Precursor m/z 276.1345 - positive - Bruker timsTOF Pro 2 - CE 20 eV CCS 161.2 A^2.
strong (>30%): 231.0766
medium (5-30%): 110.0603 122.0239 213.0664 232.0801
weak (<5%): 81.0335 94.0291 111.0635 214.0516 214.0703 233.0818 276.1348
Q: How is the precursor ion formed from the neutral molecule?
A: [M+H]+
Q: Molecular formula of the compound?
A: C14H17N3O3
Q: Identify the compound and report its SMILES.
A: CN(C)C(CNC(=O)c1ncccc1O)c1ccco1
Q: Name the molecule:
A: N-[2-(dimethylamino)-2-(furan-2-yl)ethyl]-3-hydroxypyridine-2-carboxamide
